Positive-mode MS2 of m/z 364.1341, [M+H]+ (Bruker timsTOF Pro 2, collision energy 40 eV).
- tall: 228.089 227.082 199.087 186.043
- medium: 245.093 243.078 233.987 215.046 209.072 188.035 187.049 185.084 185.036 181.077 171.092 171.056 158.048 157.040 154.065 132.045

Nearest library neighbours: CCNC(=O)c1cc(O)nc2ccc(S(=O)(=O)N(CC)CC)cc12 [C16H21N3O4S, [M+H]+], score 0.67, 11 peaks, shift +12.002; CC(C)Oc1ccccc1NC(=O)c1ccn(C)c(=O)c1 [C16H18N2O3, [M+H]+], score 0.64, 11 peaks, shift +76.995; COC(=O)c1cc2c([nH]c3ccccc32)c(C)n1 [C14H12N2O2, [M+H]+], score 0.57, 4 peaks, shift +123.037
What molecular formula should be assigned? C17H21N3O4S
Give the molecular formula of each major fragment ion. 227.082 C13H11N2O2+; 209.072 C13H9N2O+; 199.087 C12H11N2O+; 186.043 C10H6N2O2+; 185.036 C10H5N2O2+
Assigned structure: C=CCNC(=O)c1cc(O)nc2ccc(S(=O)(=O)N(CC)CC)cc12
